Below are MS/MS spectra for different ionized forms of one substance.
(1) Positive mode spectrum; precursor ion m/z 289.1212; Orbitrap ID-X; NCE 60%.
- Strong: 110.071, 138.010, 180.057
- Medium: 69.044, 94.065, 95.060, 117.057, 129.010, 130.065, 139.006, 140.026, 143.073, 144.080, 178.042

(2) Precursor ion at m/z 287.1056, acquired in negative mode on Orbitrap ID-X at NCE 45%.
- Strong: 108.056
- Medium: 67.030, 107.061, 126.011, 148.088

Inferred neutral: 288.1139 from 289.1212 as [M+H]+, 288.1129 from 287.1056 as [M-H]-
Predicted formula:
C15H17ClN4
Key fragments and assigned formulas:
from the [M-H]- precursor, 148.088 C8H10N3-, 126.011 C6H5ClN-, 108.056 C5H6N3-, 107.061 C6H7N2-
Inferred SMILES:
Cc1nccc(NC2CCN(c3ccc(Cl)cc3)C2)n1
